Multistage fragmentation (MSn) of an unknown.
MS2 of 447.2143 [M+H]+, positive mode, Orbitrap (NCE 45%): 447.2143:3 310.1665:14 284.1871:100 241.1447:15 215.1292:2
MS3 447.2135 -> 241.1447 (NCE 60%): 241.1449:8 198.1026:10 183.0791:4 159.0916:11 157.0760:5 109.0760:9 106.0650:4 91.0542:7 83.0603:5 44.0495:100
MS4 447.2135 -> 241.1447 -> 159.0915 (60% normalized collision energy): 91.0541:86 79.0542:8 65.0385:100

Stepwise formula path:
C24H27N6O3+ -(C10H10N2O3)-> C14H17N4+ -(C4H6N2)-> C10H11N2+
{"formula": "C24H26N6O3", "smiles": "c1cc(Nc2nc(C)cc(N3CCN(C(=O)Nc4ccc5c(c4)OCO5)CC3)n2)ccc1C", "name": "N-(2H-1,3-BENZODIOXOL-5-YL)-4-{6-METHYL-2-[(4-METHYLPHENYL)AMINO]PYRIMIDIN-4-YL}PIPERAZINE-1-CARBOXAMIDE"}
